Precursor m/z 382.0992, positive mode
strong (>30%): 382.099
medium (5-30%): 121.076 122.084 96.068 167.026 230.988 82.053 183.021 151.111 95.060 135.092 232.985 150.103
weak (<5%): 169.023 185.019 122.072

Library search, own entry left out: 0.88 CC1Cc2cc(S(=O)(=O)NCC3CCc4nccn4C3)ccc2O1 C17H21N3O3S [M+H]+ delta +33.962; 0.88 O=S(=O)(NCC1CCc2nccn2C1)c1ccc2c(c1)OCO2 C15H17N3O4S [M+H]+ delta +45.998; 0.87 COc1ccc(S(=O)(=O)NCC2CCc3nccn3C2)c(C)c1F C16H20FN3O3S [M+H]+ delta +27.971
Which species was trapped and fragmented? [M+H]+
What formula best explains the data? C17H20ClN3O3S
Common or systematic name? 7-chloro-N-({5H,6H,7H,8H-imidazo[1,2-a]pyridin-6-yl}methyl)-2-methyl-2,3-dihydro-1-benzofuran-5-sulfonamide
Please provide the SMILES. CC1Cc2cc(S(=O)(=O)NCC3CCc4nccn4C3)cc(Cl)c2O1
MS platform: Bruker timsTOF Pro 2
CE: 40 eV
CCS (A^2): 191.4
